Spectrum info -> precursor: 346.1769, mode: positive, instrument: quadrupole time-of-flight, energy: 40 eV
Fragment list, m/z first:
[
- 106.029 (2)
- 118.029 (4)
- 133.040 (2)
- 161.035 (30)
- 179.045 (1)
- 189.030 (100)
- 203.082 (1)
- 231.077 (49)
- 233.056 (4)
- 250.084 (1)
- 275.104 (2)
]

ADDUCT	[M+H]+
FORMULA	C18H23N3O4
NAME	7-(2-ethylmorpholine-4-carbonyl)-3-(propan-2-yl)-1,2,3,4-tetrahydroquinazoline-2,4-dione
SMILES	CCC1CN(C(=O)c2ccc3c(=O)n(C(C)C)c(=O)[nH]c3c2)CCO1
